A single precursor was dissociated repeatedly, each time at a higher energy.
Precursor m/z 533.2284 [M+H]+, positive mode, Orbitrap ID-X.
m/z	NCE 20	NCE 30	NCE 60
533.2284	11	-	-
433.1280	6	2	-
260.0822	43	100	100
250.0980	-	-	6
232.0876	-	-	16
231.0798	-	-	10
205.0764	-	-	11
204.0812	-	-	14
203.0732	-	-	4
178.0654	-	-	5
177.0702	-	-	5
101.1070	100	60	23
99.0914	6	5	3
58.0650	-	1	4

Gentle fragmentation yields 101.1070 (C5H13N2+) as the main ion, while stronger fragmentation makes 260.0822 (C16H10N3O+) the main ion.
FRAGMENTS	260.0822 C16H10N3O+; 101.1070 C5H13N2+
FORMULA	C29H27F3N6O
SMILES	Cc1ccc(C(=O)Nc2ccc(CN3CCN(C)CC3)c(C(F)(F)F)c2)cc1C#Cc1cnc2[nH]ncc2c1
